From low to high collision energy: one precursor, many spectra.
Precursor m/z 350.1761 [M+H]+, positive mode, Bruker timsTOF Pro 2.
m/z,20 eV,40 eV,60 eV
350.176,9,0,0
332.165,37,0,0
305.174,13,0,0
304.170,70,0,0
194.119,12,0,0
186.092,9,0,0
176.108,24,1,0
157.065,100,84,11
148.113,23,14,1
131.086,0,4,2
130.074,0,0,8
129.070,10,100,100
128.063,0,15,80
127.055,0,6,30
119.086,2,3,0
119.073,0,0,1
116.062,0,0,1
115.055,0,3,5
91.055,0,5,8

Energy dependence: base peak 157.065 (C11H9O+) at low CE -> 129.070 (C10H9+) at high CE.
Main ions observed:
332.165 C22H22NO2+, 304.170 C21H22NO+, 194.119 C11H16NO2+, 176.108 C11H14NO+, 157.065 C11H9O+, 148.113 C10H14N+, 129.070 C10H9+, 128.063 C10H8+
So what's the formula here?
C22H23NO3
Best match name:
2-[({1H,1aH,6H,6aH-cyclopropa[a]inden-1-yl}formamido)methyl]-2-phenylbutanoic acid
In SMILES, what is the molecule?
CCC(CNC(=O)C1C2Cc3ccccc3C21)(C(=O)O)c1ccccc1
